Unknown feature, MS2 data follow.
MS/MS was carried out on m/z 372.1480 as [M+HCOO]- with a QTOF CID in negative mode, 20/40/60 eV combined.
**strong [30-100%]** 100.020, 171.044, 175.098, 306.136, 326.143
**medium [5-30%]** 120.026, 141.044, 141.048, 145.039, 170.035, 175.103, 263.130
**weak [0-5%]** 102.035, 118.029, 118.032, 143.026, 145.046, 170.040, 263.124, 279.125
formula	C17H18FN5O
smiles	CN(C)c1ccc(CNC(=O)NCc2ccc(C#N)cc2F)cn1
name	1-[(4-cyano-2-fluorophenyl)methyl]-3-{[6-(dimethylamino)pyridin-3-yl]methyl}urea
